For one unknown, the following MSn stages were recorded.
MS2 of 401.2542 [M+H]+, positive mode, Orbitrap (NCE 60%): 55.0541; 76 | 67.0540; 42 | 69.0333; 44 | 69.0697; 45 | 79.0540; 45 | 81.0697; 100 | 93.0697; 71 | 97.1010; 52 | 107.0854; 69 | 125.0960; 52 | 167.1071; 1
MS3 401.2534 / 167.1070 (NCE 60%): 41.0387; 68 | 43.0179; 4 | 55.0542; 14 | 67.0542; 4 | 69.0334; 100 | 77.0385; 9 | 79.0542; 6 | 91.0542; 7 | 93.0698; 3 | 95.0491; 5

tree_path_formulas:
C21H37O7+, minus C11H22O5 gives C10H15O2+
{"formula": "C21H36O7", "smiles": "CCC(O)CC1CCC(C(C)C(=O)OC(C)CC2CCC(C(C)C(=O)O)O2)O1", "name": "Bonactin"}
